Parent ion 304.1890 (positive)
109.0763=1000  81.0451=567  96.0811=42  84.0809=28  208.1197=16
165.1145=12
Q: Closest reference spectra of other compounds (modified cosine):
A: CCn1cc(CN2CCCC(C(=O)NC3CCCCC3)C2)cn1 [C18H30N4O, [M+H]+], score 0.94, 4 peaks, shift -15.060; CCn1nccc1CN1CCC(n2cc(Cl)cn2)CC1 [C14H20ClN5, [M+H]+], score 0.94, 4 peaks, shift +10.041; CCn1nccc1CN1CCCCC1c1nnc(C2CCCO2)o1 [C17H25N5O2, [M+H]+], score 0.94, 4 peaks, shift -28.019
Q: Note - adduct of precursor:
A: [M+H]+
Q: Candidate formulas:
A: C16H24F3NO (+2.4 ppm), C14H21N7O (+3.2 ppm), C19H23F2N (+6.2 ppm), C9H21F4N7 (+7.5 ppm); 16 CHNOPSFCl formulas within 10 ppm
Q: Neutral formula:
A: C14H21N7O
Q: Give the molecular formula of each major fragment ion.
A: 109.0763 C6H9N2+, 96.0811 C6H10N+, 81.0451 C4H5N2+
Q: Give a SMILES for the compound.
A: n1(CC)nccc1CN1CCCC(n2cnc(C(N)=O)n2)C1
Q: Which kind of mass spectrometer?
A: Bruker timsTOF Pro 2
Q: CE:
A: 40 eV
Q: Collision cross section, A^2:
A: 171.1
